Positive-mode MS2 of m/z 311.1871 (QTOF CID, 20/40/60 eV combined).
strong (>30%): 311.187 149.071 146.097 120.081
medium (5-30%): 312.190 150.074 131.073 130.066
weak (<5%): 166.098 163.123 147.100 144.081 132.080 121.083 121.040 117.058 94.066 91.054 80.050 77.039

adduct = [M+H]+
candidate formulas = C18H22N4O (+1.5 ppm), C14H27FO6 (+2.1 ppm), C8H23FN10S (-4.4 ppm), C14H30O5S (-5.1 ppm), C11H19FN10 (+6.5 ppm); 23 CHNOPSFCl formulas within 10 ppm
formula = C18H22N4O
rdbe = 10
smiles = O=C(c1[nH]nc2c1CCCC2)N1CCCC(c2ccncc2)C1
